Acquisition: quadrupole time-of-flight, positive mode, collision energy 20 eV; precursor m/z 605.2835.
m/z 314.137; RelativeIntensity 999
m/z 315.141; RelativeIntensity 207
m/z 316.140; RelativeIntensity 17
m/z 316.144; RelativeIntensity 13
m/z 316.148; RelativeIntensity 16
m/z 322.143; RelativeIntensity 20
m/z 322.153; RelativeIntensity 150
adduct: [2M+Na]+
neutral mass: 291.1471
formula: C16H21NO4
precursor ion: C32H42N2NaO8+
